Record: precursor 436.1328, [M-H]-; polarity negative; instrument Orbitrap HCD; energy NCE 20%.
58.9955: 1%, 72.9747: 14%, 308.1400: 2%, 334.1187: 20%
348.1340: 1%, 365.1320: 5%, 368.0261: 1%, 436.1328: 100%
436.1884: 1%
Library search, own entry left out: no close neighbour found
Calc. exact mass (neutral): 437.1409
Identify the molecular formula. C23H23N3O4S
Interpreted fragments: 334.1187 C19H16N3O3-, 72.9747 C2HOS-
Index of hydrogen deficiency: 14
So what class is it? Benzene and substituted derivatives
Identify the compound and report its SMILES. COc1ccc2[nH]cc(CCNC(=O)c3ccc(NC(=O)C4=CSCCO4)cc3)c2c1
Can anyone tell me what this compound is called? N-(4-{[2-(5-METHOXY-1H-INDOL-3-YL)ETHYL]CARBAMOYL}PHENYL)-5,6-DIHYDRO-1,4-OXATHIINE-2-CARBOXAMIDE
